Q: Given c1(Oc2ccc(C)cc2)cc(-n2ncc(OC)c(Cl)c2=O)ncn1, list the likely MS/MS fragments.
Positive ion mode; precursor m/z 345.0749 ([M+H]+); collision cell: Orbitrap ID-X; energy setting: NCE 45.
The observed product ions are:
+++ 30-100%	161.0112 [C5H6ClN2O2+]	176.0706	237.0176 [C9H6ClN4O2+]
++ 5-30%	109.0647 [C7H9O+]	118.0650	160.0272	170.0116	185.0709 [C11H9N2O+]	188.0221	195.9908	302.0570	309.0984 [C16H13N4O3+]	345.0746 [C16H14ClN4O3+]
+ 0-5%	91.0541 [C7H7+]	135.0441	186.0550
